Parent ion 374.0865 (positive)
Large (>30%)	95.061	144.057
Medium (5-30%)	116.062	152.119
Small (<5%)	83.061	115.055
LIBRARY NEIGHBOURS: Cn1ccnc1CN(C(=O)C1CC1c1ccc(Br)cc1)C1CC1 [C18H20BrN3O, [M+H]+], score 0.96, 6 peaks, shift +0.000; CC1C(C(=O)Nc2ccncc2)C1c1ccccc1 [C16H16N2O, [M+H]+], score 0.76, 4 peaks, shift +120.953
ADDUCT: [M+H]+
FORMULA: C18H20BrN3O
FRAGMENTS: 152.119 C8H14N3+; 144.057 C8H6N3+; 116.062 C9H8+; 115.055 C9H7+; 95.061 C5H7N2+
SMILES: Cn1ccnc1CN(C(=O)C1CC1c1cccc(Br)c1)C1CC1
INSTRUMENT: Bruker timsTOF Pro 2
COLLISION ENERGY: 40 eV
CCS: 185.3
